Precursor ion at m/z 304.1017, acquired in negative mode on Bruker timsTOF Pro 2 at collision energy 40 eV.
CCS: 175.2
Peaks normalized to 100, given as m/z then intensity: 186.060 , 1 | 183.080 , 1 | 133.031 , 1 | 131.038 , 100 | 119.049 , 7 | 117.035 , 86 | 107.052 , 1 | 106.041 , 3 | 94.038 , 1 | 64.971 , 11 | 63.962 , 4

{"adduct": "[M-H]-", "precursor_ion": "C16H18NO3S-", "formula": "C16H19NO3S", "groups": "sulfonamide; benzene ring; furan", "smiles": "O=S(=O)(NCC1CC1C1CCC1)c1cc2ccccc2o1"}
